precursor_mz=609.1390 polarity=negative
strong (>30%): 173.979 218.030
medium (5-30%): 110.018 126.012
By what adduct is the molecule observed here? [2M-H]-
Composition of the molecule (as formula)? C12H16FNO5S
SMILES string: CN(C)S(=O)(=O)c1ccc(OCCCC(=O)O)c(F)c1
Instrument: Bruker timsTOF Pro 2
Collision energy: 60 eV
Collision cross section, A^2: 228.3
